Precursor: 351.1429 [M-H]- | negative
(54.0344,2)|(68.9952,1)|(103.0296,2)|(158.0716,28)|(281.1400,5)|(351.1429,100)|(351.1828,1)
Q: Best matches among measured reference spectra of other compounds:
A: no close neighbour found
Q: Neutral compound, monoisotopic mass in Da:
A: 352.1511
Q: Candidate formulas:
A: C20H18F2N4 (+0.6 ppm), C19H25FO3S (-1.9 ppm), C17H19F3N4O (-2.6 ppm), C12H25FN6OS2 (-3.8 ppm), C19H23ClF2N2 (-4.6 ppm); 29 CHNOPSFCl formulas within 5 ppm
Q: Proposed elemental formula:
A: C17H19F3N4O
Q: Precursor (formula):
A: C17H18F3N4O-
Q: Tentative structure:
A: Cn1nc(-c2cccnc2)cc1C(=O)NC1(C(F)(F)F)CCCCC1
Q: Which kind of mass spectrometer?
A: Orbitrap ID-X
Q: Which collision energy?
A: 20% (normalized)
